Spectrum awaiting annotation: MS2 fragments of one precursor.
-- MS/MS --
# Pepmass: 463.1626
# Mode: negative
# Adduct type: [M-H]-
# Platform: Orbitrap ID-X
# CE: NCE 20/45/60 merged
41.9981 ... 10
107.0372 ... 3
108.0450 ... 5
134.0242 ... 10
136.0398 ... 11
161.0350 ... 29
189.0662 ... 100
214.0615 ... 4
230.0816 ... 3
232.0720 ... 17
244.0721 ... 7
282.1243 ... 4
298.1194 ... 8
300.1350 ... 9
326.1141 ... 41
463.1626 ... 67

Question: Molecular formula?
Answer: C24H24N4O6
Question: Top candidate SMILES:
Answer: CCn1c(=O)[nH]c2cc(C(=O)N3CCC(C(=O)Nc4ccc5c(c4)OCO5)CC3)ccc2c1=O
